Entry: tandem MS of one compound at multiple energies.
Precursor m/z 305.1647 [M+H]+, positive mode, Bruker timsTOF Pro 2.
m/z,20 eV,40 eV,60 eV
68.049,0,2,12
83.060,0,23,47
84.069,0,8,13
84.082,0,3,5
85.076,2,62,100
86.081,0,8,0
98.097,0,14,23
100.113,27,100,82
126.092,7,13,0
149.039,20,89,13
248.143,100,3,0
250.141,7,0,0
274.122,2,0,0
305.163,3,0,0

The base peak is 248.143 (C10H22N3O2S+) when the collision energy is low and 85.076 (C4H9N2+) when it is high.
Assign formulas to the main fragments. 248.143 C10H22N3O2S+, 100.113 C6H14N+, 98.097 C6H12N+, 85.076 C4H9N2+, 84.069 C4H8N2+, 83.060 C4H7N2+, 68.049 C4H6N+. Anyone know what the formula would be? C12H24N4O3S. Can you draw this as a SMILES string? CNC(=O)N1CCN(S(=O)(=O)N2CCC(C)CC2)CC1. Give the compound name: N-methyl-4-[(4-methylpiperidin-1-yl)sulfonyl]piperazine-1-carboxamide.
